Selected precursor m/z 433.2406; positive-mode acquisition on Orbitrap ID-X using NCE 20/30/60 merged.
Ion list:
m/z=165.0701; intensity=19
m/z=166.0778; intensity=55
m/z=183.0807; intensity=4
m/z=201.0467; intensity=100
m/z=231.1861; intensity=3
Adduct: [M+H]+
Neutral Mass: 432.2332
Candidate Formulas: C28H33ClN2 (+0.2 ppm), C14H32F3N8O2P (-1.1 ppm), C18H31ClF2N8 (+1.1 ppm), C14H33FN6O8 (-2.5 ppm), C15H37FN6O3S2 (-4.5 ppm); 52 CHNOPSFCl formulas within 5 ppm
Formula: C28H33ClN2
Fragments: 201.0467 C13H10Cl+, 166.0778 C13H10+, 165.0701 C13H9+
Class: Benzene and substituted derivatives / Diphenylmethanes
Smiles: CC(C)(C)c1ccc(CN2CCN(C(c3ccccc3)c3ccc(Cl)cc3)CC2)cc1
Name: Buclizine
